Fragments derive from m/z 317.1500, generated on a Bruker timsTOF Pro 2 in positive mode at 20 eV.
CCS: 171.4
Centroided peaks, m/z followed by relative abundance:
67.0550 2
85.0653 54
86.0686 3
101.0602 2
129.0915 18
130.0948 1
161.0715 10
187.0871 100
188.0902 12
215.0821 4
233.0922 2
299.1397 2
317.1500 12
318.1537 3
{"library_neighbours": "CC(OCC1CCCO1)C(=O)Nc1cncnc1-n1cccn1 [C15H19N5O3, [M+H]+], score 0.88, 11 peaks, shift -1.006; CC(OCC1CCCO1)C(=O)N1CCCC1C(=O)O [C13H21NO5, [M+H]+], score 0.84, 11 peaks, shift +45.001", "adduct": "[M+H]+", "candidate_formulas": "C17H20N2O4 (+1.3 ppm), C10H17F5N6 (-2.4 ppm), C17H23ClF2O (+6.9 ppm); 46 CHNOPSFCl formulas within 10 ppm", "formula": "C17H20N2O4", "fragments": "215.0821 C12H11N2O2+, 187.0871 C11H11N2O+, 161.0715 C9H9N2O+, 129.0915 C7H13O2+, 85.0653 C5H9O+", "groups": "amide, benzene ring", "smiles": "CC(OCC1CCCO1)C(=O)Nc1ccccc1-c1ncco1", "name": "N-[2-(1,3-oxazol-2-yl)phenyl]-2-[(oxolan-2-yl)methoxy]propanamide"}
